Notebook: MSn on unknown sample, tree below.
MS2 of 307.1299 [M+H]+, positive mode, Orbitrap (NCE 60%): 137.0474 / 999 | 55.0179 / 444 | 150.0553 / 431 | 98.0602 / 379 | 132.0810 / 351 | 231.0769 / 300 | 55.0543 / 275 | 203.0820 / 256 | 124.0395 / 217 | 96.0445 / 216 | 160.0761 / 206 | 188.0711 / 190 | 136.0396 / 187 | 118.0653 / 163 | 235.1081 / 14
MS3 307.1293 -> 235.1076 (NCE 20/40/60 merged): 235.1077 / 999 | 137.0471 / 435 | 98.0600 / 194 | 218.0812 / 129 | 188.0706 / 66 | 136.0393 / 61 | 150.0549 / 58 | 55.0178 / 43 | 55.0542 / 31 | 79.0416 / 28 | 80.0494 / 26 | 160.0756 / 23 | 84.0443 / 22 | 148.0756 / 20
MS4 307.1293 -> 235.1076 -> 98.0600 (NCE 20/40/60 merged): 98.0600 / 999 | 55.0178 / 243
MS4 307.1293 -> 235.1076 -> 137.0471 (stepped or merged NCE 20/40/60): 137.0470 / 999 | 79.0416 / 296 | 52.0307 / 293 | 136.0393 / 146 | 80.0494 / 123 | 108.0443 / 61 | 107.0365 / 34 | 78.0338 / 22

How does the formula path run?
C15H19N2O5+ -(C3H4O2)-> C12H15N2O3+ -(C7H7NO2)-> C5H8NO+
C15H19N2O5+ -(C3H4O2)-> C12H15N2O3+ -(C5H8NO)-> C7H7NO2+
Q: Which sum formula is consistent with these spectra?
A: C15H18N2O5
Q: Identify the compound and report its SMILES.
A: C1(=O)CC(CNC(=O)OCC)CN1c1ccc2c(c1)OCO2
